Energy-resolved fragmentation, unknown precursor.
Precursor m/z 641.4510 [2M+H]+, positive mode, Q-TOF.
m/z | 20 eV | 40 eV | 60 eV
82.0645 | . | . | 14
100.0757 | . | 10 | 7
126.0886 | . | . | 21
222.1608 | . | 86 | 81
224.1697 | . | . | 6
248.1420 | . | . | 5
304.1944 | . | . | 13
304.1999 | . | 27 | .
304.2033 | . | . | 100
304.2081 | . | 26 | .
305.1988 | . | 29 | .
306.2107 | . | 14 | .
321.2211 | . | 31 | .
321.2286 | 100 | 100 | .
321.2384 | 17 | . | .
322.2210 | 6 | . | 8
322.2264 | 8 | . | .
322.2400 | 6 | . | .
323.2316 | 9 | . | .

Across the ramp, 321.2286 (C17H29N4O2+) is the base peak at the low end and 304.2033 (C17H26N3O2+) at the high end.
1. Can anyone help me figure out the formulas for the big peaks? 321.2286 C17H29N4O2+, 305.1988 C16H25N4O2+, 304.2033 C17H26N3O2+, 222.1608 C12H20N3O+, 100.0757 C5H10NO+, 82.0645 C5H8N+
2. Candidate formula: C17H28N4O2
3. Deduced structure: CC(C)(CN)C(=O)N1CCC(Cc2nc(C3CCC3)no2)CC1
4. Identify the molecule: 3-amino-1-{4-[(3-cyclobutyl-1,2,4-oxadiazol-5-yl)methyl]piperidin-1-yl}-2,2-dimethylpropan-1-one
